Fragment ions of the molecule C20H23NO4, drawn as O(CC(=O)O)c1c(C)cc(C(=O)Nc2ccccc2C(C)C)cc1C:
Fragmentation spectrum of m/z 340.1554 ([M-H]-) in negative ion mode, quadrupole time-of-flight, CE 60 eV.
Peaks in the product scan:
strong (>30%): 121.0654 [C8H9O-]
medium (5-30%): 120.0577 [C8H8O-] 134.0978 [C9H12N-]
weak (<5%): 119.0522
CCS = 196.3
